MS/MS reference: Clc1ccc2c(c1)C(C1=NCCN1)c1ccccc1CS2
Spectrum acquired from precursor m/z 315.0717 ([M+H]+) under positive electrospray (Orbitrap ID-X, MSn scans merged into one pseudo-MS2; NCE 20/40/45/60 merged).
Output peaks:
m/z 44.0495 (I 11)(C2H6N+) m/z 176.0622 (I 23)(C14H8+) m/z 177.0700 (I 20)(C14H9+) m/z 178.0779 (I 18)(C14H10+) m/z 210.0499 (I 24)(C14H10S+) m/z 212.0388 (I 93)(C14H9Cl+) m/z 245.0187 (I 65)(C14H10ClS+) m/z 315.0719 (I 100)(C17H16ClN2S+)
